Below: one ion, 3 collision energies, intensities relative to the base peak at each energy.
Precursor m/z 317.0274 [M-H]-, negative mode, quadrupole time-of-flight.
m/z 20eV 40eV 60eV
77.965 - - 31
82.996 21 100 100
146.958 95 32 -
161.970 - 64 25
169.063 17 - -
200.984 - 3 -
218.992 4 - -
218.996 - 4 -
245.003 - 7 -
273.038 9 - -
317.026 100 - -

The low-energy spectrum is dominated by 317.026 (C11H13N2O5S2-), the high-energy spectrum by 82.996 (C4H3S-).
{"fragments": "169.063 C7H9N2O3-, 161.970 C4H4NO2S2-, 146.958 C4H3O2S2-, 82.996 C4H3S-, 77.965 NO2S-", "formula": "C11H14N2O5S2", "smiles": "O=C(CNS(=O)(=O)c1cccs1)NC1CC(C(=O)O)C1"}
